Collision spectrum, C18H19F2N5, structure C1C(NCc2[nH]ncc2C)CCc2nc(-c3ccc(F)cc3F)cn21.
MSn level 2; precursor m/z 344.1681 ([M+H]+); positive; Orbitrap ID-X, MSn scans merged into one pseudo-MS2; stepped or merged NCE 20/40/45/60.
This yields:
S >30%: 95.060 [C5H7N2+]	127.035	154.046	207.073 [C11H9F2N2+]	233.089 [C13H11F2N2+]	250.115 [C13H14F2N3+]	344.168 [C18H20F2N5+]
M 5-30%: 195.073 [C10H9F2N2+]
